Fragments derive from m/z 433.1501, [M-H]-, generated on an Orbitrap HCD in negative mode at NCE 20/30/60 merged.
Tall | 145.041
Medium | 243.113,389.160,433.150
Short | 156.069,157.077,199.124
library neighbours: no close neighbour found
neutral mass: 434.1590
formula: C23H22N4O5
precursor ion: C23H21N4O5-
name: Tryptoquivaline Q
smiles: CC1(C)NC2N(C1=O)c1ccccc1C2(O)CC(C(=O)O)n1cnc2ccccc2c1=O
